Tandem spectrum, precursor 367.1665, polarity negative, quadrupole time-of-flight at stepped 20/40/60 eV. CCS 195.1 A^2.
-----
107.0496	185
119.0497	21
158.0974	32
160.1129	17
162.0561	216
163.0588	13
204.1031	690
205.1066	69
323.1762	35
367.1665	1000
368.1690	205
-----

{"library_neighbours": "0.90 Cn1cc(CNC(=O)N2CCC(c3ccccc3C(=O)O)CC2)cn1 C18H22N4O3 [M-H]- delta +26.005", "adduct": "[M-H]-", "formula": "C21H24N2O4", "smiles": "O=C(O)c1ccccc1C1CCN(C(=O)NCCc2cccc(O)c2)CC1"}
